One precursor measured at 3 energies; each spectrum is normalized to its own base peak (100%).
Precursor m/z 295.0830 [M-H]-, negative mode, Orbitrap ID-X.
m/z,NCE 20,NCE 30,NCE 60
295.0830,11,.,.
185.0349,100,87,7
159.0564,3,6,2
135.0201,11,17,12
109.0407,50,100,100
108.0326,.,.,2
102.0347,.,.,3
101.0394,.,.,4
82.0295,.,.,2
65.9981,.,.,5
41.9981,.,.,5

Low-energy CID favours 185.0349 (C10H5N2O2-), whereas high-energy CID favours 109.0407 (C5H5N2O-).
FRAGMENTS	185.0349 C10H5N2O2-; 135.0201 C6H3N2O2-; 109.0407 C5H5N2O-
FORMULA	C15H12N4O3
SMILES	C(C(=O)Nc1ccc[nH]c1=O)c1n[nH]c(=O)c2ccccc12
